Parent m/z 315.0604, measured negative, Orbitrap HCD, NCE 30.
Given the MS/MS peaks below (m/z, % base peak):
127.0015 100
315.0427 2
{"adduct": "[M-H]-", "formula": "C16H13FN2O2S", "name": "3-{2-[(4-fluorophenyl)sulfanyl]ethyl}-2,4(1H,3H)-quinazolinedione", "smiles": "O=c1[nH]c2ccccc2c(=O)n1CCSc1ccc(F)cc1"}
